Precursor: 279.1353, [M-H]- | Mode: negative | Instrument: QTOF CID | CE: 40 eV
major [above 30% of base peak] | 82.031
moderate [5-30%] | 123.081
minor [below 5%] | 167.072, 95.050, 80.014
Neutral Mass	280.1423
Formula	C14H20N2O4
Precursor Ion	C14H19N2O4-
Smiles	Cc1conc1CNC(=O)CC1CCC(C(=O)O)CC1
